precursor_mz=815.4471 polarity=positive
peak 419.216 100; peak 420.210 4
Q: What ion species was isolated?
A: [2M+Na]+
Q: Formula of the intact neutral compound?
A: C21H28N6O2
Q: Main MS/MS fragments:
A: 419.216 C21H28N6NaO2+
Q: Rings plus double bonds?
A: 11
Q: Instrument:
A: Bruker timsTOF Pro 2
Q: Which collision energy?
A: 20/40/60 eV combined
Q: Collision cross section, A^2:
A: 288.6
